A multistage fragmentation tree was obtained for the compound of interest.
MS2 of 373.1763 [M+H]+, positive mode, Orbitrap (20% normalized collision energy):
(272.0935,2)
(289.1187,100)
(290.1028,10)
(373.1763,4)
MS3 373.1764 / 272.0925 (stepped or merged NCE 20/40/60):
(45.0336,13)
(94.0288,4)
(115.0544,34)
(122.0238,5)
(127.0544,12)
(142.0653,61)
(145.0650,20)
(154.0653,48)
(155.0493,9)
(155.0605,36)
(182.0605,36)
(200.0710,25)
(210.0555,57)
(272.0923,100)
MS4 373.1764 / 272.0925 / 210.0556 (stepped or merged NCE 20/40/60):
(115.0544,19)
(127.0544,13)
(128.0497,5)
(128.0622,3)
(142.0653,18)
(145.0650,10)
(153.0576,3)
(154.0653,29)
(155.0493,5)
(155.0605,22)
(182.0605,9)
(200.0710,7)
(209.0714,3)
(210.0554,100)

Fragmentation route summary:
C20H25N2O5+, minus C5H11NO gives C15H14NO4+, minus C2H6O2 gives C13H8NO2+
1. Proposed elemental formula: C20H24N2O5
2. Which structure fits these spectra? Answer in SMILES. CC(C)CC(=O)NCCn1cc(C(=O)O)c(=O)cc1C(O)c1ccccc1
